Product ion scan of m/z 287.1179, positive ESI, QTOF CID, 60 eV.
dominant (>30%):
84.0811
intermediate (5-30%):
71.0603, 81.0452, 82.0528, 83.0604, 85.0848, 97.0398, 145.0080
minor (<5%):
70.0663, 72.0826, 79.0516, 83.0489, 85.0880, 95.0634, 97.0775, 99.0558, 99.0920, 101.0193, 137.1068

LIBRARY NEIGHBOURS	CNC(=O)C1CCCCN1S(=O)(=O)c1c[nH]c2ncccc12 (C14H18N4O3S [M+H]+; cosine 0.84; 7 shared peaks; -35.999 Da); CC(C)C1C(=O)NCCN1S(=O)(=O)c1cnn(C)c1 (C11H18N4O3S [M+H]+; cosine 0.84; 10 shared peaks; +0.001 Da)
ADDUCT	[M+H]+
CANDIDATE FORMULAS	C11H18N4O3S (+2.3 ppm), C9H20F2N4S2 (+3.1 ppm), C10H20ClFN2O4 (+3.7 ppm), C9H20FN2O5P (+4.3 ppm), C10H21Cl2FN4 (-7.4 ppm); 32 CHNOPSFCl formulas within 10 ppm
FORMULA	C11H18N4O3S
SMILES	CC(C)C1C(=O)NCCN1S(=O)(=O)c1ccnn1C
NAME	4-[(1-methyl-1H-pyrazol-5-yl)sulfonyl]-3-(propan-2-yl)piperazin-2-one
